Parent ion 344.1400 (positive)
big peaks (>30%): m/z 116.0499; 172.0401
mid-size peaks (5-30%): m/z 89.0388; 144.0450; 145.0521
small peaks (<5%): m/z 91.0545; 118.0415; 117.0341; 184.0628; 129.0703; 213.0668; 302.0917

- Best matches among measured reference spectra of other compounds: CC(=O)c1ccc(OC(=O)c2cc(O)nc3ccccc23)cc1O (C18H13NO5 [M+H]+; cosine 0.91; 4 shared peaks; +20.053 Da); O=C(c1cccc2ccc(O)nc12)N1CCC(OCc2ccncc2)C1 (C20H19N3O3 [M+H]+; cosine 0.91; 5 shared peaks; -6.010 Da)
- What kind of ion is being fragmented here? [M+H]+
- Determine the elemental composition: C21H17N3O2
- Anything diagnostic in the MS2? 91.0545 = benzyl/tropylium
- Moieties: amide, nitrile, benzene ring
- Top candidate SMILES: C=CCN(Cc1ccc(C#N)cc1)C(=O)c1ccc(-c2cnco2)cc1
- Instrument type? Bruker timsTOF Pro 2
- Energy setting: 40 eV
- CCS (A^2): 190.3
